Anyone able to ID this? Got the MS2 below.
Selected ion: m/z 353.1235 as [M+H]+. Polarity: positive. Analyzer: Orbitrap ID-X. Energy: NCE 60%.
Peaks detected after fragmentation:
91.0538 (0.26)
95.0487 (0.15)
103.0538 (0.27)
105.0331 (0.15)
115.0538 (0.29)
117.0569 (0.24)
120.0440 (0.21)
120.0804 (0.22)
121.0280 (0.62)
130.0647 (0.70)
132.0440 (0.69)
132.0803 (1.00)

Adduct [M+H]+ -> M = 353.1235 - 1.0073 = 352.1162 Da
46 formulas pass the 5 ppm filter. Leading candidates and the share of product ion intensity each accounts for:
C13H17ClN8O2 -0.2 ppm, 100%
C12H17N8O3P +0.3 ppm, 100%
C13H16F4N4O3 +1.1 ppm, 100%
C18H16N4O4 -2.6 ppm, 100%
Parsimony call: C18H16N4O4 (-2.6 ppm, RDBE 13) beats C13H17ClN8O2, which covers the fragments equally but needs more heteroatom kinds.
So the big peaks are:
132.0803 C9H10N+, loss of C9H7N3O4
130.0647 C9H8N+, loss of C9H9N3O4
115.0538 C9H7+, loss of C9H10N4O4
103.0538 C8H7+, loss of C10H10N4O4
91.0538 C7H7+, loss of C11H10N4O4; benzyl/tropylium
Cleavage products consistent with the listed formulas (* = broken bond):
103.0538 *C(*)Cc1ccccc1
91.0538 *Cc1ccccc1
Our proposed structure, O=C(Cn1nnc2ccccc2c1=O)NC(Cc1ccccc1)C(=O)O, matches the formula C18H16N4O4.
